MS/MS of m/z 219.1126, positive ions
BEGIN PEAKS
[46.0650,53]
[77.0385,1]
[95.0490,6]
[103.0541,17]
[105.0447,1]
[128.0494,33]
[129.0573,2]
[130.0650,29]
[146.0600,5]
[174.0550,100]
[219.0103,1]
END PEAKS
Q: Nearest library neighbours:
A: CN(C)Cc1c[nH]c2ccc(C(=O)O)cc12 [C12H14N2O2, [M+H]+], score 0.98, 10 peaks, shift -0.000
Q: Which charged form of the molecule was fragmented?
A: [M+H]+
Q: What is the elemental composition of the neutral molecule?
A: C12H14N2O2
Q: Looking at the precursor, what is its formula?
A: C12H15N2O2+
Q: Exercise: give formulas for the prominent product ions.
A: 174.0550 C10H8NO2+, 146.0600 C9H8NO+, 130.0650 C9H8N+, 128.0494 C9H6N+, 46.0650 C2H8N+
Q: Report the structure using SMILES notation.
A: CN(C)Cc1c[nH]c2cc(C(=O)O)ccc12
Q: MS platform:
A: Orbitrap ID-X
Q: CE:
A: stepped or merged NCE 15/20/60
